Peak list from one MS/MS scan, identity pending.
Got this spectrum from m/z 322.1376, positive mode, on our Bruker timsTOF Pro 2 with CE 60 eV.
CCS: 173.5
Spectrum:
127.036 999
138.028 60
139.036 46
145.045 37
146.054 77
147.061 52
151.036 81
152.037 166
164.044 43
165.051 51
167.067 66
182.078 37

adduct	[M+H]+
formula	C16H17F2N3O2
rdbe	9
groups	phenol; methoxy; aniline nitrogen; benzene ring; pyrrolidine; pyrimidine; aryl fluoride
smiles	COCc1nc(O)cc(N2CCCC2c2ccc(F)cc2F)n1
